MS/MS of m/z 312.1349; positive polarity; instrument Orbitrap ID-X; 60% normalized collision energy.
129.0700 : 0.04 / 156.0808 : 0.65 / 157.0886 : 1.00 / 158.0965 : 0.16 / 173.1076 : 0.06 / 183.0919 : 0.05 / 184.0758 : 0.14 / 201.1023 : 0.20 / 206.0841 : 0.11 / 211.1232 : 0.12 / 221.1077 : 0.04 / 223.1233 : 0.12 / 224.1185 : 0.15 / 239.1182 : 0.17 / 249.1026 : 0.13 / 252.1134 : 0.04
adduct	[M+H]+
formula	C17H17N3O3
smiles	Cc1ccc2nc(C)cc(C(=O)NC3CCC(=O)NC3=O)c2c1
